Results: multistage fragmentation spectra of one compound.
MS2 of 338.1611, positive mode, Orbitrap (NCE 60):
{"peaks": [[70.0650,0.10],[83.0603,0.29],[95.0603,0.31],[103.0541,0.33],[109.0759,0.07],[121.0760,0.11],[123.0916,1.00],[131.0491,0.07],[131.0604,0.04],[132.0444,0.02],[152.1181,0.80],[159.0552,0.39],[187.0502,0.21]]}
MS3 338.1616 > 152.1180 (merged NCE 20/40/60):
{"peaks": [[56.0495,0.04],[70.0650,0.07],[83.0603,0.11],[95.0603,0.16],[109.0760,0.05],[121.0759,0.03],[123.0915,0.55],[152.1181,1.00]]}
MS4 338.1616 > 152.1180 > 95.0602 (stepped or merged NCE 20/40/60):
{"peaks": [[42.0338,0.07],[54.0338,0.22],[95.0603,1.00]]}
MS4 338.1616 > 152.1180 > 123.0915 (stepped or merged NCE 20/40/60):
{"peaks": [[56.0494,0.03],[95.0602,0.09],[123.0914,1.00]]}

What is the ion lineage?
C18H20N5O2+ -(C10H6N2O2)-> C8H14N3+ -(C3H7N)-> C5H7N2+
C18H20N5O2+ -(C10H6N2O2)-> C8H14N3+ -(CH3N)-> C7H11N2+
- Adduct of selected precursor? [M+H]+
- Suggest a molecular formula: C18H19N5O2
- Annotation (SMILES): [nH]1nc(CC(=O)N2CCC(c3nccn3C)C2)c2ccccc2c1=O
